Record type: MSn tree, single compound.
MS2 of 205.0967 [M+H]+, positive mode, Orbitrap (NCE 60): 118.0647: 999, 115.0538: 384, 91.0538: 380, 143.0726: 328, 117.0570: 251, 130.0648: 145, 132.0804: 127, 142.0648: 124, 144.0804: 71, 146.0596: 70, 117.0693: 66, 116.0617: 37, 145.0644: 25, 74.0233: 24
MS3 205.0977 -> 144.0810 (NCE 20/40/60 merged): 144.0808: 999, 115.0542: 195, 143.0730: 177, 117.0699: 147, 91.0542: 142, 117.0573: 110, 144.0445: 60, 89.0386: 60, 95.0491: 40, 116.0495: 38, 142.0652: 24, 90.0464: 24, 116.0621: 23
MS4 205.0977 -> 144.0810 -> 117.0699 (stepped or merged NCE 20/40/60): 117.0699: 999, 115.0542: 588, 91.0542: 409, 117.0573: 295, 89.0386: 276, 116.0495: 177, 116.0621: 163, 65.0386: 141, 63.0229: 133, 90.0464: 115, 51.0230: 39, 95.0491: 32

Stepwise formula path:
C11H13N2O2+ -(CH3NO2)-> C10H10N+ -(CHN)-> C9H9+
Q: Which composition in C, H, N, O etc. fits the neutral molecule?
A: C11H12N2O2
Q: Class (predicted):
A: Organoheterocyclic compounds > Indoles and derivatives > Indolyl carboxylic acids and derivatives
Q: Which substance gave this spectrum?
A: D-Tryptophan
Q: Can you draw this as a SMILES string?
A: NC(Cc1c[nH]c2ccccc12)C(=O)O
